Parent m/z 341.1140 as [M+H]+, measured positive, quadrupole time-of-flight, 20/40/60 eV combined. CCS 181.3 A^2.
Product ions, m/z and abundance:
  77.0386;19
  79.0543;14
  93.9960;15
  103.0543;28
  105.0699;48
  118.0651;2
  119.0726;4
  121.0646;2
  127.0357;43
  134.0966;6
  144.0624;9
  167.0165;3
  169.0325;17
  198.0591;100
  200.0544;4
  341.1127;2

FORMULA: C16H18F2N2O2S
NAME: 3-(1-{[(3,4-difluorophenyl)methyl]amino}ethyl)-N-methylbenzene-1-sulfonamide
SMILES: CNS(=O)(=O)c1cccc(C(C)NCc2ccc(F)c(F)c2)c1
